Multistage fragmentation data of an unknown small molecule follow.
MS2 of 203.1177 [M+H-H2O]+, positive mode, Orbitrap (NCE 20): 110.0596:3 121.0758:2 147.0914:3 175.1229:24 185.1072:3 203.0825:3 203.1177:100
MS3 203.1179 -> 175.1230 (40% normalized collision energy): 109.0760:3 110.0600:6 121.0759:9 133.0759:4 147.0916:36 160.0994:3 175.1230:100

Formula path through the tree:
C12H15N2O+ -(CO)-> C11H15N2+
1. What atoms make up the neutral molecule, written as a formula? C12H16N2O2
2. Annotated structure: Cc1ccc(N2CCCC(C(=O)O)C2)nc1
3. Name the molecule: 1-(5-METHYLPYRIDIN-2-YL)PIPERIDINE-3-CARBOXYLIC ACID
